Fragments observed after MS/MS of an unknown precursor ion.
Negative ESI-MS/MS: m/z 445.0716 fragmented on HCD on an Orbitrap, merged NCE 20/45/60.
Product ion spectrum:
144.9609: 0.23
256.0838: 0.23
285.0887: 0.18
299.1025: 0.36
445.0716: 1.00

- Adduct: [M-H]-
- Neutral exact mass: 446.0800
- The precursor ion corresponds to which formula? C22H19Cl2N2O4-
- Fragment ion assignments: 299.1025 C16H15N2O4-; 256.0838 C14H12N2O3-; 144.9609 C6H3Cl2-
- Which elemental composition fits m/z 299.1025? C16H15N2O4-
- If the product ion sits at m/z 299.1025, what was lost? C6H4Cl2
- Which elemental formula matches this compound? C22H20Cl2N2O4
- Sum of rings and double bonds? 13
- Predicted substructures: amide; imide; methoxy; benzene ring; aryl chloride
- Write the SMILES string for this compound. COc1ccc(N2C(=O)C3CCCCC3C2=O)cc1NC(=O)c1ccc(Cl)cc1Cl
- So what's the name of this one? 2,4-dichloro-N-[5-(1,3-dioxooctahydro-2H-isoindol-2-yl)-2-methoxyphenyl]benzamide
